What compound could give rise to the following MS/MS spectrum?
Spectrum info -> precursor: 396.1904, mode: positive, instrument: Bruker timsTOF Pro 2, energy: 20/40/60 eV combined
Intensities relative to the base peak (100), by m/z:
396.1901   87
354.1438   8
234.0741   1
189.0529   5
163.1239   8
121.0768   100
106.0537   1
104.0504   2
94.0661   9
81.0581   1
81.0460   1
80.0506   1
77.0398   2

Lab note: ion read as [M+H]+, so M = 396.1904 - 1.0073 = 395.1831 Da.
Within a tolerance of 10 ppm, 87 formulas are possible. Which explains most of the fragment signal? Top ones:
C20H24F3N3O2 +2.7 ppm, 100%
C18H21N9O2 +3.3 ppm, 100%
C22H25N3O4 -3.5 ppm, 100%
Both C20H24F3N3O2 and C18H21N9O2 annotate the same product ions, yet the formula is C20H24F3N3O2 (+2.7 ppm, RDBE 9).
Key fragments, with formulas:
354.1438 C17H19F3N3O2+, loss of propene (C3H6)
189.0529 C9H8F3O+, loss of C11H17N3O
Substructure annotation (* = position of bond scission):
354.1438 *n1ncc2c1C(NC(=O)Cc1cccc(OCC(F)(F)F)c1)CCC2
189.0529 *Cc1cccc(OCC(F)(F)F)c1
Pretty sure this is CC(C)n1ncc2c1C(NC(=O)Cc1cccc(OCC(F)(F)F)c1)CCC2 - formula checks out as C20H24F3N3O2.
The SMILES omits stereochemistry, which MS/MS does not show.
